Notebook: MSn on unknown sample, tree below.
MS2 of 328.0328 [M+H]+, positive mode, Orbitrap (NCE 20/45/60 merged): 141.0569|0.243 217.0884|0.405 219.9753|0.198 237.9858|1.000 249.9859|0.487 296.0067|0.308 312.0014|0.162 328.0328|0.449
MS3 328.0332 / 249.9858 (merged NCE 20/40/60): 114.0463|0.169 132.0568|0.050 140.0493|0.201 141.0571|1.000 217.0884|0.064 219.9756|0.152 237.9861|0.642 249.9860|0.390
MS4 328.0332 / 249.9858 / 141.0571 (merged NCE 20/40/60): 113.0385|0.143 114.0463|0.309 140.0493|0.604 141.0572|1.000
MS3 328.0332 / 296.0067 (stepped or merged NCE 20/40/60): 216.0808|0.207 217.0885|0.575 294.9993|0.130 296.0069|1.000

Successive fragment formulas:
C17H15BrNO+, minus C6H6 gives C11H9BrNO+, minus CH2BrO gives C10H7N+
C17H15BrNO+, minus CH4O gives C16H11BrN+
From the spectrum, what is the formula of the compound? C17H14BrNO. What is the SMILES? COc1nc2cc(Br)ccc2cc1Cc1ccccc1.
